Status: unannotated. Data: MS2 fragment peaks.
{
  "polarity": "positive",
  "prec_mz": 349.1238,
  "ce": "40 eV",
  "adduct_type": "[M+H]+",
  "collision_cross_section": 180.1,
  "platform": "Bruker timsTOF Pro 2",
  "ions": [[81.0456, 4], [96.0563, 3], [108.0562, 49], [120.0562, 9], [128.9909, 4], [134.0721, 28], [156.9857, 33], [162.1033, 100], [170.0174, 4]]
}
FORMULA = C17H18ClFN4O
SMILES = CN(C(=O)c1ccc(Cl)c(F)c1)C1CCCN(c2cccnn2)C1
